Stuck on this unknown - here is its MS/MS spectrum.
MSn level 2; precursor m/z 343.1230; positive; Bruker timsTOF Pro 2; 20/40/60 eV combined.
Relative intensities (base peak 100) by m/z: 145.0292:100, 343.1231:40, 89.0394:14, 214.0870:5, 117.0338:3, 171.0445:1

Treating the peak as [M+H]+ leaves a neutral of 343.1230 - 1.0073 = 342.1157 Da.
At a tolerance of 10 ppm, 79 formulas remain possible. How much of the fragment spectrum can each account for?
C10H18N10S2 0.0 ppm, 100%
C17H18N4O2S +2.0 ppm, 100%
C14H17ClF2N6 -4.1 ppm, 100%
C12H19ClN8S +4.5 ppm, 100%
C17H18N4O2S or C10H18N10S2? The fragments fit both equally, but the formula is C17H18N4O2S (+2.0 ppm, RDBE 11).
Peak-by-peak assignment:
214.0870 C13H12NO2+, loss of C4H7N3S
145.0292 C9H5O2+, loss of C8H14N4S
89.0394 C7H5+, loss of C10H14N4O2S
Matched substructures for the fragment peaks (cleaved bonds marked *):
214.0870 *CCN(CC*)C(=O)c1coc2ccccc12
145.0292 *C(=O)c1coc2ccccc12
Identified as CCc1nsc(N2CCN(C(=O)c3coc4ccccc34)CC2)n1 (molecular formula C17H18N4O2S).
